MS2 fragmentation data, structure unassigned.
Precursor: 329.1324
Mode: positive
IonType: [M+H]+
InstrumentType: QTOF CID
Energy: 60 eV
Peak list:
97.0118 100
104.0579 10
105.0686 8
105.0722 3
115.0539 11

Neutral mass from [M+H]+: 329.1324 - 1.0073 = 328.1251 Da.
formula_candidates=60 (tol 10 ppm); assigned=C18H20N2O2S; error=+1.8 ppm; rdbe=10
Interpreting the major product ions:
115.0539 C9H7+, loss of C9H14N2O2S
105.0686 C8H9+, loss of C10H12N2O2S
97.0118 C5H5S+, loss of C13H16N2O2
Output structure O=C1CCC(C(=O)N(CCc2ccccc2)Cc2cccs2)N1, formula C18H20N2O2S.
